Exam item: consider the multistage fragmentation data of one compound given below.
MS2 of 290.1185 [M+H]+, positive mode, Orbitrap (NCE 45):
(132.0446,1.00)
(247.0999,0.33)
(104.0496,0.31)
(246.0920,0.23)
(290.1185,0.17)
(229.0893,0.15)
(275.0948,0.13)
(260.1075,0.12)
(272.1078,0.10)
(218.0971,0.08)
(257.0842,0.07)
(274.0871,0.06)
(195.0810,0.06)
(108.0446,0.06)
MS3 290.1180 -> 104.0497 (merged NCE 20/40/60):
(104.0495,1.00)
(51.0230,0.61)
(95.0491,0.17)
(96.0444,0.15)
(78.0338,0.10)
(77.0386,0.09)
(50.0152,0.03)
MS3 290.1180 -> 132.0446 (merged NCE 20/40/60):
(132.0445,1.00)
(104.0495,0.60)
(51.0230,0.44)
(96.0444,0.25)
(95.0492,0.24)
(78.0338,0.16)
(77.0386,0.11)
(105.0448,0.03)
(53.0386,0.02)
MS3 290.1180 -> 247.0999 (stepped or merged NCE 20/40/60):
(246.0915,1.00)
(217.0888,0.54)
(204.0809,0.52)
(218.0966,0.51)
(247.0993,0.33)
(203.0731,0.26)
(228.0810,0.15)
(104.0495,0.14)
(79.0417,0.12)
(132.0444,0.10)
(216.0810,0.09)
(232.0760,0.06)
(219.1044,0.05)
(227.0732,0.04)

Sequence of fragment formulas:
C19H16NO2+ -(C12H10O2)-> C7H6N+
C19H16NO2+ -(C11H10O)-> C8H6NO+
C19H16NO2+ -(C2H3O)-> C17H13NO+
1. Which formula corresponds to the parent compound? C19H15NO2
2. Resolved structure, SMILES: COc1ccc2cc(C(=O)C=Cc3cccnc3)ccc2c1
